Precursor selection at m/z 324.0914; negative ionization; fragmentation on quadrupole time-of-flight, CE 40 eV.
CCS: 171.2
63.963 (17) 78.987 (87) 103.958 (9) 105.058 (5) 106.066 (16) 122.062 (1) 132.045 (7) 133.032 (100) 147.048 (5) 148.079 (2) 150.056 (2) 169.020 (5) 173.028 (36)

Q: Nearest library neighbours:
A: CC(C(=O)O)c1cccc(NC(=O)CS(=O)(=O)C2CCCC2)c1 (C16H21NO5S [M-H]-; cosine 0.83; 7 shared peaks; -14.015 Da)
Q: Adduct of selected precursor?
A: [M-H]-
Q: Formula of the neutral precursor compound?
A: C15H19NO5S
Q: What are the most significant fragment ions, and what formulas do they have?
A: 173.028 C7H9O3S-; 133.032 C5H9O2S-; 106.066 C7H8N-; 78.987 CH3O2S-; 63.963 O2S-
Q: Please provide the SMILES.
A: Cc1ccc(NC(=O)CS(=O)(=O)C2CCCC2)cc1C(=O)O
